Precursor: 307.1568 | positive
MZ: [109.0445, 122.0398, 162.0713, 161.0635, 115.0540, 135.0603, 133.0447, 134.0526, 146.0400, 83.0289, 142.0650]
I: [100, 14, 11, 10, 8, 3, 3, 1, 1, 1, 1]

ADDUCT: [M+H]+
CANDIDATE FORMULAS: C16H23N2O2P (-0.6 ppm), C15H19FN4O2 (+1.0 ppm), C17H23ClN2O (-1.2 ppm), C12H23ClF4N2 (+3.1 ppm), C10H20ClFN8 (+3.8 ppm); 14 CHNOPSFCl formulas within 5 ppm
FORMULA: C15H19FN4O2
GROUPS: carbamate; benzene ring; aryl fluoride
SMILES: CC(C)(C)OC(=O)NCc1cn(Cc2ccccc2F)nn1
INSTRUMENT: Orbitrap ID-X
COLLISION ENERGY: 60% (normalized)
